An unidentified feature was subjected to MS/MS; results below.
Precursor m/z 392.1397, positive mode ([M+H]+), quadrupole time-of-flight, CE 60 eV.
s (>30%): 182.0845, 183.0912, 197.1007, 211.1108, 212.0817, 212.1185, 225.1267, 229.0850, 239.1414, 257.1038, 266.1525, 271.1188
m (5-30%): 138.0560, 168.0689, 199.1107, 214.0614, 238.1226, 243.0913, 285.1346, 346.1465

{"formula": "C17H21N5O4S", "smiles": "c1(-c2nc(CC)cc(N3CCN(S(C)(=O)=O)CC3)n2)ccc([N+](=O)[O-])cc1"}
